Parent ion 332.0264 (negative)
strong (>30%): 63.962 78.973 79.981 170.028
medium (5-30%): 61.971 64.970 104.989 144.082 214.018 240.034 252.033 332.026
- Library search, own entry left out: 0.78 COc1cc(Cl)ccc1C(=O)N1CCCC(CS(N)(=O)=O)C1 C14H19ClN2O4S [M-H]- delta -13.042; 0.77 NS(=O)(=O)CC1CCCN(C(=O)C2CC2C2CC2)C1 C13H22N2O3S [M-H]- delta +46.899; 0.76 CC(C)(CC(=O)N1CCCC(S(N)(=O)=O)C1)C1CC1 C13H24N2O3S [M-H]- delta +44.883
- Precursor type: [M-H]-
- Neutral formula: C12H15NO6S2
- What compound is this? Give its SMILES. O=C(O)c1ccc(CS(=O)(=O)NC2CCS(=O)(=O)C2)cc1
- Which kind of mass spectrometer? Orbitrap ID-X, MSn scans merged into one pseudo-MS2
- Energy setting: stepped or merged NCE 20/30/40/60
